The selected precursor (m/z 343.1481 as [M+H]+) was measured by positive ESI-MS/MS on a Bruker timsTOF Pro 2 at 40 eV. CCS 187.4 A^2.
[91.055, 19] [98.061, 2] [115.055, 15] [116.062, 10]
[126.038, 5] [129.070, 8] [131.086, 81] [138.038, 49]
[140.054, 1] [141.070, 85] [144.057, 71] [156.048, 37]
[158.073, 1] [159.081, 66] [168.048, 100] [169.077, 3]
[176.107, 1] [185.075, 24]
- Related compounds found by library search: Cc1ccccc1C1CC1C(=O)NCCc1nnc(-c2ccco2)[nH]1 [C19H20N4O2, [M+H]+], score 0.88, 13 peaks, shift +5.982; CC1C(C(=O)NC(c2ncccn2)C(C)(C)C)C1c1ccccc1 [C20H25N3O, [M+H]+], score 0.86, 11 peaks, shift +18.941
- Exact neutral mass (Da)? 342.1402
- What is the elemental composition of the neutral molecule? C19H22N2O2S
- Annotation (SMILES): CC1(c2ccccc2)CC1C(=O)NCCc1nc2c(s1)COCC2
- Library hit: rac-(1R,2S)-2-methyl-2-phenyl-N-(2-{4H,6H,7H-pyrano[4,3-d][1,3]thiazol-2-yl}ethyl)cyclopropane-1-carboxamide
